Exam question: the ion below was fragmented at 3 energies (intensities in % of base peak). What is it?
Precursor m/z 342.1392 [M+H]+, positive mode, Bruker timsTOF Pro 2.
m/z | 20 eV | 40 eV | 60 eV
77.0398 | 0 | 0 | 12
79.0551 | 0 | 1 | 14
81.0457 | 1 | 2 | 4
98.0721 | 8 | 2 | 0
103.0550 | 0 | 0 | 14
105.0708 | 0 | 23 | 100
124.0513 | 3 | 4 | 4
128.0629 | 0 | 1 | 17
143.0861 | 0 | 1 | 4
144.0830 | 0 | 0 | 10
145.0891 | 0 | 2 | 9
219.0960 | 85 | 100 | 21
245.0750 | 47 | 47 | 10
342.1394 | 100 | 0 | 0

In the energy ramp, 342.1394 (C17H20N5OS+) starts as the base peak and 105.0708 (C8H9+) ends as it.
Question: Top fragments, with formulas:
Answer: 245.0750 C13H13N2OS+, 219.0960 C12H15N2S+, 105.0708 C8H9+, 103.0550 C8H7+, 79.0551 C6H7+, 77.0398 C6H5+
Question: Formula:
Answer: C17H19N5OS
Question: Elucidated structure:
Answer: Cc1ccc(Cc2sc(NC(=O)Nc3c[nH]nc3C)nc2C)cc1
